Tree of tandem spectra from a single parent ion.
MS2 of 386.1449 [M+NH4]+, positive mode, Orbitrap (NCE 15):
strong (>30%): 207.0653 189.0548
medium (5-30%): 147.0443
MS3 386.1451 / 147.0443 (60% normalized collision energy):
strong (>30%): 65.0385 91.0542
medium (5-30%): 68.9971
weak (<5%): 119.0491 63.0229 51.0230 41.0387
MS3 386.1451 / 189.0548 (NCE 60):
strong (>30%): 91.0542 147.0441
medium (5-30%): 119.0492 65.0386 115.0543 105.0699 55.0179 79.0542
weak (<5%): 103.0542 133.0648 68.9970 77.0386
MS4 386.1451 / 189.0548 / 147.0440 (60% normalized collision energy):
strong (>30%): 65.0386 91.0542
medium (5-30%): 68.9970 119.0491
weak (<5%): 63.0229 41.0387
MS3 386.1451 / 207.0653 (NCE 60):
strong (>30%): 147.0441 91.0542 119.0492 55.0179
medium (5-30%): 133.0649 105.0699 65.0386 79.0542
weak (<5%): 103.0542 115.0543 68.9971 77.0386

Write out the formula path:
C17H24NO9+, minus C8H17NO7 gives C9H7O2+
C17H24NO9+, minus C6H15NO6 gives C11H9O3+, minus C2H2O gives C9H7O2+
C17H24NO9+, minus C6H13NO5 gives C11H11O4+
Q: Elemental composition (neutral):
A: C17H20O9
Q: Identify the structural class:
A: Organic oxygen compounds > Organooxygen compounds > Carbohydrates and carbohydrate conjugates
Q: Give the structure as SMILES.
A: O=C(O)CCc1cc2ccoc2cc1OC1OC(CO)C(O)C(O)C1O
Q: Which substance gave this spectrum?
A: Cnidioside A
Q: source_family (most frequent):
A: Apiaceae
